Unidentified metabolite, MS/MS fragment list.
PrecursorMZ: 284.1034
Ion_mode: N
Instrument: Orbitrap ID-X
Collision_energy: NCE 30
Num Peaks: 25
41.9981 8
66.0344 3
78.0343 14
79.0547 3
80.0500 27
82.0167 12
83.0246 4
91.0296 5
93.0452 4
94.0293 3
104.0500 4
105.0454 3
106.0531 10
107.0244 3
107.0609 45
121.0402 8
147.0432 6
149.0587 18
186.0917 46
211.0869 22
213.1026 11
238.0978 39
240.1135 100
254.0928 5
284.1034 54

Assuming [M-H]-, subtracting the adduct gives 284.1034 + 1.0073 = 285.1107 Da for the neutral.
With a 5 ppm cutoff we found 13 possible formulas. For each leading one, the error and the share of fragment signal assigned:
C10H16ClN7O +0.7 ppm, 61%
C9H16N7O2P +1.3 ppm, 61%
C15H15N3O3 -2.3 ppm, 100%
C8H12FN9O2 +3.1 ppm, 61%
C7H17ClFN7O2 -3.3 ppm, 78%
Highest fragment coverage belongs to C15H15N3O3, which deviates by -2.3 ppm and has RDBE 10.
Peak-by-peak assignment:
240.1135 C14H14N3O-, loss of carbon dioxide (CO2)
238.0978 C14H12N3O-, loss of formic acid (or H2O + CO) (CH2O2)
211.0869 C13H11N2O-, loss of C2H3NO2
149.0587 C7H7N3O-, loss of C8H7O2
121.0402 C6H5N2O-, loss of C9H9NO2
Interpreted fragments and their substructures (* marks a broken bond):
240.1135 *CCN(Cc1ccccc1)C(=O)c1ccnnc1
238.0978 *CCN(Cc1ccccc1)C(=O)c1ccnnc1
The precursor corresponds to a C15H15N3O3 species with structure O=C(O)CCN(Cc1ccccc1)C(=O)c1ccnnc1.
